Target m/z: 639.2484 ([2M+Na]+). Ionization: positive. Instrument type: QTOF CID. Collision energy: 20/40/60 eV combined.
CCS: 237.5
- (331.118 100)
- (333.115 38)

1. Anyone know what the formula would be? C16H21ClN2O2
2. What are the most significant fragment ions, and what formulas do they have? 331.118 C16H21ClN2NaO2+
